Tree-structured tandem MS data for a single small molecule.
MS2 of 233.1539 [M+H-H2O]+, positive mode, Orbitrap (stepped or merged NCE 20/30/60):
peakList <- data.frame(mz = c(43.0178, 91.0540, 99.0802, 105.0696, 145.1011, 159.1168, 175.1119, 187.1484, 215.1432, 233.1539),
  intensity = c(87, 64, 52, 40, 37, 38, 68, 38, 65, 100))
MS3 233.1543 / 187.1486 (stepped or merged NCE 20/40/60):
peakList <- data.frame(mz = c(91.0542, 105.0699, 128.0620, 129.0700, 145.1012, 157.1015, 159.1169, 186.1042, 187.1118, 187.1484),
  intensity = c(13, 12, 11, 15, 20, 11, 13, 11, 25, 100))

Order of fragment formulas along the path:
C15H21O2+, minus CH2O2 gives C14H19+
formula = C15H22O3
class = Lipids and lipid-like molecules > Prenol lipids > Sesquiterpenoids
np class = Terpenoids; Sesquiterpenoids
smiles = CC1(O)CCC2(O)C(C)=CC(=O)C(=C(C)C)CC12
name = Aerugidiol
main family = Zingiberaceae
